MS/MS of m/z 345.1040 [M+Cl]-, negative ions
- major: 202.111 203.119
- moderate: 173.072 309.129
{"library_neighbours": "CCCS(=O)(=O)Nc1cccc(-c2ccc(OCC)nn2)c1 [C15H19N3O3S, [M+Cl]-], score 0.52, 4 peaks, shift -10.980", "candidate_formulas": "C18H18F4 (+0.4 ppm), C16H15FN6 (+1.2 ppm), C15H22N2O3S (-1.7 ppm); 18 CHNOPSFCl formulas within 5 ppm", "formula": "C15H22N2O3S", "fragments": "203.119 C12H15N2O-, 202.111 C12H14N2O-, 173.072 C10H9N2O-", "groups": "amide, aniline nitrogen, sulfonamide, benzene ring", "smiles": "CCC(=O)N1CCCc2cc(NS(=O)(=O)C(C)C)ccc21", "instrument": "Orbitrap ID-X", "collision_energy": "60% (normalized)"}
